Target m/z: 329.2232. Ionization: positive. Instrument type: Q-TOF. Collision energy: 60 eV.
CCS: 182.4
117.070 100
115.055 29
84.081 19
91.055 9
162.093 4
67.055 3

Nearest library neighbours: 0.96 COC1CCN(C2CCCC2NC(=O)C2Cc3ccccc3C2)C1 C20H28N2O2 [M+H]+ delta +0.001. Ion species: [M+H-CH3OH]+. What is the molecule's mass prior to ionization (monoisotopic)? 360.2413. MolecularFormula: C21H32N2O3. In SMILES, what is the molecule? COc1ccccc1C(C)(C)NC(=O)CC1(N2CCOCC2)CCCC1.
